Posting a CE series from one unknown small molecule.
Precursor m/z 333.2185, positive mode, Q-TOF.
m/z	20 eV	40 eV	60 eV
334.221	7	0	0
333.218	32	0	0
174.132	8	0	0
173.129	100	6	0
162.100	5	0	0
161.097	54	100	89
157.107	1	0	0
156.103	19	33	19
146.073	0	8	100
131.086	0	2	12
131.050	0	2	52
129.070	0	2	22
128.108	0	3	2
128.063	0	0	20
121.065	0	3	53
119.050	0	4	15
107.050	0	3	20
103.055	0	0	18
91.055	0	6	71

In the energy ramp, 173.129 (C8H17N2O2+) starts as the base peak and 146.073 (C10H10O+) ends as it.
What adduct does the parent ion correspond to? [M+H]+. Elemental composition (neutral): C19H28N2O3. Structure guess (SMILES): COc1cccc2c1CCCC2NCC1CCC(C(=O)N(C)C)O1.
